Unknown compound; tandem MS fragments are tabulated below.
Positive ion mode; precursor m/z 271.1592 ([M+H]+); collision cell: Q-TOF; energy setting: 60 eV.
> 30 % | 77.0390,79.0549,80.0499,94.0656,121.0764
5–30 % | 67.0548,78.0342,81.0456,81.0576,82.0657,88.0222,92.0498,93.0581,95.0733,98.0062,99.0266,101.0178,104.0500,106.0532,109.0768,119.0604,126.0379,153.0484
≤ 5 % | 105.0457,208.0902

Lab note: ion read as [M+H]+, so M = 271.1592 - 1.0073 = 270.1519 Da.
Candidates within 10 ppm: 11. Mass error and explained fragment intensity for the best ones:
C12H22N4OS +1.8 ppm, 100%
C17H19FN2 -4.8 ppm, 88%
C13H23N2O2P +8.2 ppm, 90%
C14H20F2N2O -9.1 ppm, 89%
With C12H22N4OS, the peak at m/z 98.0062 becomes C4H4NS+; with C13H23N2O2P it stays unassigned.
The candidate C12H22N4OS wins on explained fragment intensity; error +1.8 ppm, RDBE 4.
Product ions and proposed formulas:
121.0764 C7H9N2+, loss of C5H14N2OS
94.0656 C6H8N+, loss of C6H15N3OS
81.0576 C5H7N+, loss of C7H16N3OS
80.0499 C5H6N+, loss of C7H17N3OS
79.0549 C6H7+, loss of C6H16N4OS
Final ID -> CCc1nsc(N2CCCC(O)(CN(C)C)C2)n1 | C12H22N4OS
